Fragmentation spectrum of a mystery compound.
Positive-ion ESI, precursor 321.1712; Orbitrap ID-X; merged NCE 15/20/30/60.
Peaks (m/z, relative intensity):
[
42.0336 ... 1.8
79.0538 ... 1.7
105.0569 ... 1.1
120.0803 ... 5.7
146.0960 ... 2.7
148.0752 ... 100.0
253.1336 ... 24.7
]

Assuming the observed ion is [M+H]+, M is 321.1712 - 1.0073 = 320.1639 Da.
14 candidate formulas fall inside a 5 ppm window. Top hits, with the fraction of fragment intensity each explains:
C11H22ClFN8 -0.2 ppm, 98%
C19H20N4O +0.7 ppm, 100%
C9H18F2N10O +1.9 ppm, 100%
C16H21FN4O2 -2.9 ppm, 100%
C17H25N2O2P -4.5 ppm, 82%
Fragment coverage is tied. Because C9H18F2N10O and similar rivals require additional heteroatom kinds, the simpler C19H20N4O is chosen (+0.7 ppm; RDBE 12).
Peak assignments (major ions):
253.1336 C16H17N2O+, loss of C3H4N2
148.0752 C9H10NO+, loss of C10H11N3
120.0803 C8H10N+, loss of C11H11N3O
Fragment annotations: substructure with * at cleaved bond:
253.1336 *Cc1ccc(NC(=O)c2ccc(N(C)C)cc2)cc1
148.0752 *C(=O)c1ccc(N(C)C)cc1
120.0803 *c1ccc(N(C)C)cc1
The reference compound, O=C(Nc1ccc(Cn2ccnc2)cc1)c1ccc(N(C)C)cc1, has the formula C19H20N4O.
